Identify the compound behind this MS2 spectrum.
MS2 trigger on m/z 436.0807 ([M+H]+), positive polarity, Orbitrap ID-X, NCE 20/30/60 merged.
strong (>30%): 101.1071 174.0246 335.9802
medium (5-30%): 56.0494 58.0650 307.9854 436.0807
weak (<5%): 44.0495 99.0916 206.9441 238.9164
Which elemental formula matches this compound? C18H22BrN5OS. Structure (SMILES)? CCc1nc2sc(C(c3cccc(Br)c3)N3CCN(C)CC3)c(O)n2n1.
